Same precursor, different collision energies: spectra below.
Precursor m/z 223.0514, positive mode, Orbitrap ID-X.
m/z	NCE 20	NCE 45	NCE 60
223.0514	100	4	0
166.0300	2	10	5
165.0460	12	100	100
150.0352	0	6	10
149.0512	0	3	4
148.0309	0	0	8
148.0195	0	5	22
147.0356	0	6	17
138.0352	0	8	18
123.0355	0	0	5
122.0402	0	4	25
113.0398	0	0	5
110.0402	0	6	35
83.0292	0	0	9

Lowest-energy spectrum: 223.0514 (C10H8FN2O3+) on top. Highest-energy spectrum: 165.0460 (C8H6FN2O+) on top.
- Which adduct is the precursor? [M+H]+
- From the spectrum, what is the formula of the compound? C10H7FN2O3
- Please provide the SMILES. O=C(O)Cn1cnc2ccc(F)cc2c1=O
